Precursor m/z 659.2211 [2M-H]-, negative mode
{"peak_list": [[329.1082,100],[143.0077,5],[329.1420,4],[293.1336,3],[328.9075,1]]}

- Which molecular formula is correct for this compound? C15H20ClFN2O3
- How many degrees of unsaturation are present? 6
- Instrument: Bruker timsTOF Pro 2
- Energy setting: 60 eV
- Collision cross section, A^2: 245.3
